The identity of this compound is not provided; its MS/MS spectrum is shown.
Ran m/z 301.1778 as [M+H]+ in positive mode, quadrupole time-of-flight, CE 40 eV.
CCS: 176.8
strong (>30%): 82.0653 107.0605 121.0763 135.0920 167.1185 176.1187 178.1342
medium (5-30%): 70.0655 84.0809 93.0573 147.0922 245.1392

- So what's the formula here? C15H20N6O
- Known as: 1-(1-ethyl-1H-1,2,3-triazole-4-carbonyl)-2-methyl-4-(pyridin-4-yl)piperazine
- Which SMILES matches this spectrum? CCn1cc(C(=O)N2CCN(c3ccncc3)CC2C)nn1
